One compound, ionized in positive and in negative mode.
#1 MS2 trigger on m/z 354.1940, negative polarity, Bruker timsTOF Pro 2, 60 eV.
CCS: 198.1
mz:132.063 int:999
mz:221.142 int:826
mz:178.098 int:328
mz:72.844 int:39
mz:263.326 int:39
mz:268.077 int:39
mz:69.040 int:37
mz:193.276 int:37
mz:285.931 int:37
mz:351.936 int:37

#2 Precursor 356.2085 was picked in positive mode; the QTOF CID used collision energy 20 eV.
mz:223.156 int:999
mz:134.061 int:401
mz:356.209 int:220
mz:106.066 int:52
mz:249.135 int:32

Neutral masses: 355.2013 from 354.1940 as [M-H]-; 355.2012 from 356.2085 as [M+H]+.
Question: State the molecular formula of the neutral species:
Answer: C19H25N5O2
Question: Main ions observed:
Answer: from the [M+H]+ precursor, 249.135 C12H17N4O2+; 223.156 C11H19N4O+; 134.061 C8H8NO+; 106.066 C7H8N+
Question: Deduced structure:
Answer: C1(C2CN(C(=O)c3cc[nH]c3C3CC3)CC2c2nc(COC)n[nH]2)CC1
